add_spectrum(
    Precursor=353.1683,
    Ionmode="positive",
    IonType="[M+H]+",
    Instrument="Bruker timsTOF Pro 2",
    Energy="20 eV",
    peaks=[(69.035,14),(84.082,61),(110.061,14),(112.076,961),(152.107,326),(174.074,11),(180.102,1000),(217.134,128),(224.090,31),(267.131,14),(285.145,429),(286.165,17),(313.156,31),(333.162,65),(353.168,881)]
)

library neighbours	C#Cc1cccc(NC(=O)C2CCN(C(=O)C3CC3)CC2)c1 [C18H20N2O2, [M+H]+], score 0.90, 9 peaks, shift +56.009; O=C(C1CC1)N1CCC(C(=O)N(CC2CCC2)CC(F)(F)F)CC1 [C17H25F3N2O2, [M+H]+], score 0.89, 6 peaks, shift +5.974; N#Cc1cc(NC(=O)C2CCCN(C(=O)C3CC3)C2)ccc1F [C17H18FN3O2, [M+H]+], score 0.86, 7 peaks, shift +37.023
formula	C18H22F2N2O3
fragments	333.162 C18H22FN2O3+, 313.156 C18H21N2O3+, 224.090 C12H12F2NO+, 217.134 C13H17N2O+, 180.102 C10H14NO2+, 152.107 C9H14NO+, 112.076 C6H10NO+, 84.082 C5H10N+
neutral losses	FH (hydrogen fluoride) to 333.162
diagnostic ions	84.082 = tetrahydropyridinium (piperidine type)
rdbe	8
smiles	c1cc(C)c(OC(F)F)cc1NC(=O)C1CCN(C(=O)C2CC2)CC1
